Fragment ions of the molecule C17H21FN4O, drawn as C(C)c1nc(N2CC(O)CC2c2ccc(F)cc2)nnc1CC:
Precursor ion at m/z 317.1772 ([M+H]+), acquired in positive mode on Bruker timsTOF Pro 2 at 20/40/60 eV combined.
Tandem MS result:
(80.037 21)
(127.055 3)
(135.079 2)
(138.101 2)
(145.045 3)
(146.052 5)
(147.060 4)
(153.114 4)
(162.071 2)
(166.121 2)
(172.056 3)
(195.125 44)
(221.140 4)
(299.167 9)
(317.178 100)
CCS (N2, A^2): 175.2
